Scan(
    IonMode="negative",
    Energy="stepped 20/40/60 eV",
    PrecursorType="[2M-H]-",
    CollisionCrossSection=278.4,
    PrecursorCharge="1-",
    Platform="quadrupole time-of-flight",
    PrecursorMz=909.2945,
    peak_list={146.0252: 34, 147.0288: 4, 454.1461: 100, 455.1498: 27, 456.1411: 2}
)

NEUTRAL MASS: 455.1515
FORMULA: C23H25N3O5S
PRECURSOR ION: C46H49N6O10S2-
SMILES: O=C(CCCN1C(=O)c2ccccc2C1=O)Nc1ccc(S(=O)(=O)N2CCCCC2)cc1
